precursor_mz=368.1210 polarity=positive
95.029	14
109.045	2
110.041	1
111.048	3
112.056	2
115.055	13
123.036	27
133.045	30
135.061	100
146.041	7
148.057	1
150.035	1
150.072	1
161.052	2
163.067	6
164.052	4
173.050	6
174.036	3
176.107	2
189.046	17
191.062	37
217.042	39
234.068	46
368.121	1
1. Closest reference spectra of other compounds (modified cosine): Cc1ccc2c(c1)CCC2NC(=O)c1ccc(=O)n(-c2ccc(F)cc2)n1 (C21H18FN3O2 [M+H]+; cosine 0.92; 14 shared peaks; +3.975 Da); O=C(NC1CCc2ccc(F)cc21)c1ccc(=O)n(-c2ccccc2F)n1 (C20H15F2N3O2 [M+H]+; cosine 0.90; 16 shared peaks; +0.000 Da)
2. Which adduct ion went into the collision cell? [M+H]+
3. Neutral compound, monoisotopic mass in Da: 367.1132
4. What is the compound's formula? C20H15F2N3O2
5. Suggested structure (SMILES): O=C(NC1CCc2cc(F)ccc21)c1ccc(=O)n(-c2ccc(F)cc2)n1
6. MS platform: Bruker timsTOF Pro 2
7. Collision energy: 40 eV
8. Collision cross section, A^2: 190.8
